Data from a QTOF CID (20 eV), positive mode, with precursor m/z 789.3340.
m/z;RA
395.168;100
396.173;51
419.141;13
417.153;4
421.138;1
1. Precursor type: [2M+H]+
2. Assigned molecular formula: C19H21F3N4O2
3. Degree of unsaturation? 10
